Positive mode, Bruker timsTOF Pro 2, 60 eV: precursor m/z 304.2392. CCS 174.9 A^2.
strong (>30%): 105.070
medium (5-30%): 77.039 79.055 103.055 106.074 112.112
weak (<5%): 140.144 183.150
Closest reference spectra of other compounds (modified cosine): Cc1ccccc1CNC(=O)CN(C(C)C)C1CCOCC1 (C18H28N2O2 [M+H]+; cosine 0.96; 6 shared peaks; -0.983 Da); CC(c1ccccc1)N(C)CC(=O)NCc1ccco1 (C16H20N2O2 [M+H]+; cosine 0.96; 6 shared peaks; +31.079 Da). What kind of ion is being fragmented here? [M+H]+. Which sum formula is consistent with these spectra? C18H29N3O. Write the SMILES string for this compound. Cc1cccc(CNC(=O)NCCCN2CCCC(C)C2)c1.
